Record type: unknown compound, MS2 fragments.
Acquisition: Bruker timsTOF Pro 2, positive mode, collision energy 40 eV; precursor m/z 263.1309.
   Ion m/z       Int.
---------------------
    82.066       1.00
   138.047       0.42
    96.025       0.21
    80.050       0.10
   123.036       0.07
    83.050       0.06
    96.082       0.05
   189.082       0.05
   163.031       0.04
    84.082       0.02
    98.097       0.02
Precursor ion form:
[M+H]+
Candidate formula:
C13H15FN4O
Tentative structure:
c1(-c2ccc(F)cn2)noc(CC2CCNCC2)n1
